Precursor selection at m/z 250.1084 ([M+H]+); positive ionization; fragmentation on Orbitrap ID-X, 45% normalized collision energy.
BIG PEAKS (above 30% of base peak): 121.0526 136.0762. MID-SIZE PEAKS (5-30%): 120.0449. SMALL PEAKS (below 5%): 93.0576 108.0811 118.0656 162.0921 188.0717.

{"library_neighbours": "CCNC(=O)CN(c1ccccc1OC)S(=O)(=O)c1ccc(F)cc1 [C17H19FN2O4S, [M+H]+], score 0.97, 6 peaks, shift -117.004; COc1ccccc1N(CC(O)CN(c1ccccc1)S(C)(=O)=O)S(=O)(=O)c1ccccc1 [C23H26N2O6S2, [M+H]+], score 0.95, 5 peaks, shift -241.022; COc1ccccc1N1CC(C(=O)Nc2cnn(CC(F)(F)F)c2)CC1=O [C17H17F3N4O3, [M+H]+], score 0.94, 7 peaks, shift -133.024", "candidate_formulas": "C10H16FNO5 (-0.5 ppm), C14H11N5 (-1.3 ppm), C13H15NO4 (+4.1 ppm), C11H17F2NOS (+4.9 ppm); 5 CHNOPSFCl formulas within 5 ppm", "formula": "C13H15NO4", "fragments": "136.0762 C8H10NO+; 121.0526 C7H7NO+; 120.0449 C7H6NO+; 118.0656 C8H8N+; 108.0811 C7H10N+", "smiles": "COc1ccccc1N1CC(C(=O)O)CCC1=O"}
